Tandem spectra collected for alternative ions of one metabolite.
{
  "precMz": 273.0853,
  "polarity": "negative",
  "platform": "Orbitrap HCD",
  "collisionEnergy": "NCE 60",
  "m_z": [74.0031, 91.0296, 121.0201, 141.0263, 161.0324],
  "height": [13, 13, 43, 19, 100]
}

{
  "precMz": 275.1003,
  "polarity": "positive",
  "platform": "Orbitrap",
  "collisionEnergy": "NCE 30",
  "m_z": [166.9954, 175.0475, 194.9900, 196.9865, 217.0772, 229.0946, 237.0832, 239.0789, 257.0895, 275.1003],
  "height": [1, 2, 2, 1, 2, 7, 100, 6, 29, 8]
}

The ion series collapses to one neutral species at 274.0926 from 273.0853 as [M-H]-; 274.0930 from 275.1003 as [M+H]+.
Neutral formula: C12H13F3N2O2. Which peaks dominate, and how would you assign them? from the [M+H]+ precursor, 257.0895 C12H12F3N2O+, 239.0789 C12H10F3N2+, 237.0832 C12H11F2N2O+, 229.0946 C11H12F3N2+. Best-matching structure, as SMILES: CC1CN(c2ncccc2C(F)(F)F)CC1C(=O)O.
